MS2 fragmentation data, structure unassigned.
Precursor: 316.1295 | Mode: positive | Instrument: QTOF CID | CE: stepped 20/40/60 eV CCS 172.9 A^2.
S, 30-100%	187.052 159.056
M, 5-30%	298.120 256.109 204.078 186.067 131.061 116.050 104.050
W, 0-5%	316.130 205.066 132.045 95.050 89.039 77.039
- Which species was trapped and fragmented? [M+H]+
- Suggest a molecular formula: C16H17N3O4
- Any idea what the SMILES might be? c1(-n2cc[nH]c2=O)cccc(C(=O)NC2(CC(=O)O)CCC2)c1
